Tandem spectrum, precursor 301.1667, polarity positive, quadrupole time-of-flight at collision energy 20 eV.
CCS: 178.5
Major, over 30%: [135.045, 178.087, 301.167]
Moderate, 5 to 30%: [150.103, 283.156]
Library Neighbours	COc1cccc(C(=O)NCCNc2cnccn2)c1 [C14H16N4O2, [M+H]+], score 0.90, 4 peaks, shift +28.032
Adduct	[M+H]+
Formula	C16H20N4O2
Smiles	N(CCNc1nc(C)cnc1C)C(=O)c1ccc(OC)cc1
